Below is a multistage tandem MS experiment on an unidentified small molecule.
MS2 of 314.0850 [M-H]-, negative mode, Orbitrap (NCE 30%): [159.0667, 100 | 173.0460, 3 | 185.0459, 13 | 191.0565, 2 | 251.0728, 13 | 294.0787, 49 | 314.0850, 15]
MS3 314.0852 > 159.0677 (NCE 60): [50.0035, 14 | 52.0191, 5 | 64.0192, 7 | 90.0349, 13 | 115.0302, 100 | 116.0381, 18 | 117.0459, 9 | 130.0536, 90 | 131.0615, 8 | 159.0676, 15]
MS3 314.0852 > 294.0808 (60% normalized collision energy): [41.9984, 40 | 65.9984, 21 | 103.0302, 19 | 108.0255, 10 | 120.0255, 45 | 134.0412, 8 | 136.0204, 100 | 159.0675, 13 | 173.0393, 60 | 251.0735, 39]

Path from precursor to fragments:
C15H10F2N5O- -(C7H3F2NO)-> C8H7N4-
C15H10F2N5O- -(FH)-> C15H9FN5O-
Q: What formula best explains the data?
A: C15H11F2N5O
Q: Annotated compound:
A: N-(2,5-DIFLUOROPHENYL)-2-[3-(PYRIDIN-2-YL)-1H-1,2,4-TRIAZOL-5-YL]ACETAMIDE
Q: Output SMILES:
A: Fc1ccc(F)cc1NC(=O)Cc1nc(-c2ccccn2)n[nH]1
